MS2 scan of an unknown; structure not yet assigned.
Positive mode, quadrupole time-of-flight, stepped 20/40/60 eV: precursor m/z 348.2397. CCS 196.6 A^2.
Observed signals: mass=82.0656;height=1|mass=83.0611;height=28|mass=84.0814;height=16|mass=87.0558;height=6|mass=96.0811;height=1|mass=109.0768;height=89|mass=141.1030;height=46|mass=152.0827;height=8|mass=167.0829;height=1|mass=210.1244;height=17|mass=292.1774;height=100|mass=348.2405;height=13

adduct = [M+H]+
neutral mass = 347.2321
precursor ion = C18H30N5O2+
fragments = 292.1774 C14H22N5O2+, 210.1244 C10H16N3O2+, 141.1030 C7H13N2O+, 109.0768 C6H9N2+, 83.0611 C4H7N2+
neutral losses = C4H8 (butene) to 292.1774
formula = C18H29N5O2
rdbe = 7
groups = lactam, urea, pyrazole
name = N-[1-(1-tert-butyl-3-methyl-1H-pyrazol-4-yl)ethyl]-3-(cyclopropylmethyl)-4-oxoimidazolidine-1-carboxamide
smiles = Cc1nn(C(C)(C)C)cc1C(C)NC(=O)N1CC(=O)N(CC2CC2)C1
